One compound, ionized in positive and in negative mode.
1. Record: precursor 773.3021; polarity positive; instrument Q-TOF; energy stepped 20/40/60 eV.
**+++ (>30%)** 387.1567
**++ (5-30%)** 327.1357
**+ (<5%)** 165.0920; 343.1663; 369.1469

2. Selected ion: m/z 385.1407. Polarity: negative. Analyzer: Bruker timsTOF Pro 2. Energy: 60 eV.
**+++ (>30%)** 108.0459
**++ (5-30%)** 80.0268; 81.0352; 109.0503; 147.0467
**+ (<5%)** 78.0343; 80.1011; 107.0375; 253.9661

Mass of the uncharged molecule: 386.1474 from 773.3021 as [2M+H]+, 386.1480 from 385.1407 as [M-H]-.
formula: C20H22N2O6
fragments: from the [2M+H]+ precursor, 387.1567 C20H23N2O6+, 343.1663 C19H23N2O4+, 327.1357 C18H19N2O4+
smiles: COc1cc2c(cc1OC)C(CC(=O)O)N(C(=O)c1cccc(=O)n1C)CC2
